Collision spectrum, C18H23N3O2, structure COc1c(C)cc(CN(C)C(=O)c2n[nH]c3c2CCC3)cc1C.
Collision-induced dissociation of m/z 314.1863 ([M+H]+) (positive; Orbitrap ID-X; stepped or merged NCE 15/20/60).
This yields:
strong (>30%): 149.0957 [C10H13O+]
medium (5-30%): 105.0695 [C8H9+] 134.0723
weak (<5%): 79.0539 91.0539 [C7H7+] 103.0539 [C8H7+] 106.0773 [C8H10+] 133.0644 [C9H9O+]
